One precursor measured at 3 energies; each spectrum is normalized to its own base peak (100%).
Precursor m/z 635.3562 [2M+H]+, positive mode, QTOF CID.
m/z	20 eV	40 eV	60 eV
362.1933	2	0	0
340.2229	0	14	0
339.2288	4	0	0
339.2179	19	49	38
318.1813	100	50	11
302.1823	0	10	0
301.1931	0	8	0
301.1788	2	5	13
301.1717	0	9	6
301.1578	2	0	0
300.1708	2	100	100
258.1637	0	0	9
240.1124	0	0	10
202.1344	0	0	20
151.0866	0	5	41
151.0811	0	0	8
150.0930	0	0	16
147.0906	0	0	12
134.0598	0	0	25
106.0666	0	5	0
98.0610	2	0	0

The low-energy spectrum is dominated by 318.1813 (C17H24N3O3+), the high-energy spectrum by 300.1708 (C17H22N3O2+).
Annotated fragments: 318.1813 C17H24N3O3+, 300.1708 C17H22N3O2+, 240.1124 C14H14N3O+, 202.1344 C12H16N3+, 151.0866 C8H11N2O+, 150.0930 C9H12NO+, 147.0906 C9H11N2+, 134.0598 C8H8NO+. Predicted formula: C17H23N3O3. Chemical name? 6-ethyl-N-[6-oxo-2-(oxolan-2-yl)piperidin-3-yl]pyridine-2-carboxamide. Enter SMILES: CCc1cccc(C(=O)NC2CCC(=O)NC2C2CCCO2)n1.
